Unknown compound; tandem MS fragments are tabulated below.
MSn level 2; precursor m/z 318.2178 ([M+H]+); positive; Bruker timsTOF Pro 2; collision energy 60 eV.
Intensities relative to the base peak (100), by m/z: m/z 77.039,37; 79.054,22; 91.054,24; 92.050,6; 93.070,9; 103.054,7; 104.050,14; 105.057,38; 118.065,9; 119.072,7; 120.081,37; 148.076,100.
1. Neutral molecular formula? C18H27N3O2
2. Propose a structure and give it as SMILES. CN(C)c1ccc(C(=O)NCCNC(=O)CC2CCCC2)cc1
